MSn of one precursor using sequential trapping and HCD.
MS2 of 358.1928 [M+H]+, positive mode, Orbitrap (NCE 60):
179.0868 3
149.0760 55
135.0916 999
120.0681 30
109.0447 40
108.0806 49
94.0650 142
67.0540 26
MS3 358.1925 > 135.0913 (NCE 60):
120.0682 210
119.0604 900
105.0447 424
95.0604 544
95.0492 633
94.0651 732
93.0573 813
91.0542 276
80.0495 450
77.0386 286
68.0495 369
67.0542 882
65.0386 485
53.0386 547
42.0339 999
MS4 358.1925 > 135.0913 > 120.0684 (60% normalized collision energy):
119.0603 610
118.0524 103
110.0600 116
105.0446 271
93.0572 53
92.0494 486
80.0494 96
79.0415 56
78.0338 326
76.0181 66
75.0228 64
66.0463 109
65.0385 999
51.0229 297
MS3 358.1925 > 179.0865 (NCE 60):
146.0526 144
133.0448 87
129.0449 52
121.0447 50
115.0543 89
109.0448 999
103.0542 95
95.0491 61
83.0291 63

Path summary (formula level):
C20H25FN3O2+ -(C12H14FNO2)-> C8H11N2+ -(CH3)-> C7H8N2+
C20H25FN3O2+ -(C9H13N3O)-> C11H12FO+
{"formula": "C20H24FN3O2", "smiles": "Cn1cc2c(n1)CCCC2NC(=O)C1(c2cccc(F)c2)CCOCC1", "name": "4-(3-fluorophenyl)-N-(2-methyl-4,5,6,7-tetrahydro-2H-indazol-4-yl)oxane-4-carboxamide"}
